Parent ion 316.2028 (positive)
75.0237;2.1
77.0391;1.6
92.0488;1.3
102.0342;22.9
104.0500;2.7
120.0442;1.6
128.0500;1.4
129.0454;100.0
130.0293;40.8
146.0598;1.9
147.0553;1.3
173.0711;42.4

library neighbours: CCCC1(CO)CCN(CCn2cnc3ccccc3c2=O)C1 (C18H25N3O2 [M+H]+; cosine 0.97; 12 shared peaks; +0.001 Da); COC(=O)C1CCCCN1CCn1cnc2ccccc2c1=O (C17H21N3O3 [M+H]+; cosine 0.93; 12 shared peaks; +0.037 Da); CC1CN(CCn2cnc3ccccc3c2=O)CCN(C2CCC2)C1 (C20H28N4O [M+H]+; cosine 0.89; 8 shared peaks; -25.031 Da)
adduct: [M+H]+
formula: C18H25N3O2
precursor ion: C18H26N3O2+
fragments: 173.0711 C10H9N2O+, 130.0293 C8H4NO+, 129.0454 C8H5N2+
smiles: C1N(CCn2cnc3ccccc3c2=O)CCC(O)CC1(C)C
instrument: Bruker timsTOF Pro 2
collision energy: 60 eV
ccs: 174.3
